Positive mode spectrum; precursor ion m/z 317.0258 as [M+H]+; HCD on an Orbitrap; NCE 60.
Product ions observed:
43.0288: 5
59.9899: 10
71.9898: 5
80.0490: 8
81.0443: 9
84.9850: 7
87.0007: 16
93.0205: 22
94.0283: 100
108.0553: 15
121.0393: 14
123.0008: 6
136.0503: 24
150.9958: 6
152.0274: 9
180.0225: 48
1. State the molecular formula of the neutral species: C14H9ClN4OS
2. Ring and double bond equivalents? 12
3. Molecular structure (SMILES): o1cccc1-c1nnc2n1N=C(c1ccccc1Cl)CS2
4. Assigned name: 6-(2-chlorophenyl)-3-(furan-2-yl)-7H-[1,2,4]triazolo[3,4-b][1,3,4]thiadiazine
